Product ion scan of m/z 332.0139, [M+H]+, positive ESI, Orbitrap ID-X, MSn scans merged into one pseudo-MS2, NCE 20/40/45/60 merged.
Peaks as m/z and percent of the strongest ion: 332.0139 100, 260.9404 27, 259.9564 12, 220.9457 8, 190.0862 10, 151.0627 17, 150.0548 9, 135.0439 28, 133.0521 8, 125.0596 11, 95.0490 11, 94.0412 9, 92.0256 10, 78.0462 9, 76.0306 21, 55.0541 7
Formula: C12H14INO2
Rdbe: 6
Groups: methoxy; benzene ring
Smiles: COc1cccc(C2=NC(C)(C)CO2)c1I
